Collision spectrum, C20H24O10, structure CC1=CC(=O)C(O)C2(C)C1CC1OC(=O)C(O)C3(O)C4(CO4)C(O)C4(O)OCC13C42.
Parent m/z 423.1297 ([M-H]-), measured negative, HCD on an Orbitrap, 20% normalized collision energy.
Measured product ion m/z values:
[
163.040; 3 <C9H7O3->
191.035; 3 <C10H7O4->
273.114; 7 <C16H17O4->
285.114; 12 <C17H17O4->
287.129; 6 <C17H19O4->
297.114; 7 <C18H17O4->
299.130; 3 <C18H19O4->
301.109; 57 <C17H17O5->
303.124; 9 <C17H19O5->
313.109; 35 <C18H17O5->
315.125; 6 <C18H19O5->
329.104; 10 <C18H17O6->
331.119; 100 <C18H19O6->
341.104; 13 <C19H17O6->
343.119; 14 <C19H19O6->
359.115; 5 <C19H19O7->
375.109; 13 <C19H19O8->
387.110; 11 <C20H19O8->
405.119; 3 <C20H21O9->
423.131; 5 <C20H23O10->
]
